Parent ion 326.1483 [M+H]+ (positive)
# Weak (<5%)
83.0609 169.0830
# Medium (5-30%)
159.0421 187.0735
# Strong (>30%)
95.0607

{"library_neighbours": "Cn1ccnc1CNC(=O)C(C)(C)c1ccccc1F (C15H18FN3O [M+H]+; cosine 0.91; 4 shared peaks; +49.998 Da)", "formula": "C16H18F3N3O", "smiles": "Cn1cc(CNC(=O)C(C)(C)c2cccc(C(F)(F)F)c2)cn1", "name": "2-methyl-N-[(1-methyl-1H-pyrazol-4-yl)methyl]-2-[3-(trifluoromethyl)phenyl]propanamide", "instrument": "Bruker timsTOF Pro 2", "collision_energy": "40 eV", "ccs": "169.8"}
